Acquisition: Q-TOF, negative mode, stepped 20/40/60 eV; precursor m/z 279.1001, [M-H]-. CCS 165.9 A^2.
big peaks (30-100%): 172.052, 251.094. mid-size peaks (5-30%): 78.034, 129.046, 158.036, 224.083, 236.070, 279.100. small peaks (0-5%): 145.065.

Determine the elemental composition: C14H12N6O
Can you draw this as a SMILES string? Cc1ccc(NC(=O)c2ccncc2)cc1-n1cnnn1
